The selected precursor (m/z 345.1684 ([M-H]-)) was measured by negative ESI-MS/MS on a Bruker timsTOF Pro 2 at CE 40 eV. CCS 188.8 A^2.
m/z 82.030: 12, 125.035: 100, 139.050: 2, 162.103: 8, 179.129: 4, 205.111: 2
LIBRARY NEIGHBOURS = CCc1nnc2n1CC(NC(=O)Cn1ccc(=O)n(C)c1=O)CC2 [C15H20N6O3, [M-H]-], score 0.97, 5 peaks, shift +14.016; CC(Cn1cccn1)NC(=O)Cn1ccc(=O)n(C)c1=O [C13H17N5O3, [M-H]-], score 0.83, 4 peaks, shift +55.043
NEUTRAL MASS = 346.1753
FORMULA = C16H22N6O3
FRAGMENTS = 179.129 C9H15N4-, 162.103 C9H12N3-, 125.035 C5H5N2O2-, 82.030 C4H4NO-
RDBE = 9
SMILES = CC(C)c1nnc2n1CC(NC(=O)Cn1ccc(=O)n(C)c1=O)CC2
